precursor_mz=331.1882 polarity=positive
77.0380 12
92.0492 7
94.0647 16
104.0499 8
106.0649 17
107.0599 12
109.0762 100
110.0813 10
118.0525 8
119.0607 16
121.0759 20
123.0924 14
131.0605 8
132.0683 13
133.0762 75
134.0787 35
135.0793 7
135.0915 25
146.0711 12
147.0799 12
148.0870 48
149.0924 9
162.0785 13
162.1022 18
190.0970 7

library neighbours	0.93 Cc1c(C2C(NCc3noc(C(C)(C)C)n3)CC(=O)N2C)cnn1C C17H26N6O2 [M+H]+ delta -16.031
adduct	[M+H]+
candidate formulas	C16H22N6O2 (+1.5 ppm), C15H26F4O3 (-2.7 ppm), C20H26O4 (-6.6 ppm), C17H31O2PS (+8.1 ppm), C15H29F3O2S (-9.4 ppm); 36 CHNOPSFCl formulas within 10 ppm
formula	C16H22N6O2
precursor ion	C16H23N6O2+
fragments	148.0870 C8H10N3+; 135.0915 C8H11N2+; 133.0762 C8H9N2+; 121.0759 C7H9N2+; 109.0762 C6H9N2+
smiles	Cc1c(C2C(NCc3nc(C4CC4)no3)CC(=O)N2C)cnn1C
instrument	Bruker timsTOF Pro 2
collision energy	60 eV
ccs	178.0
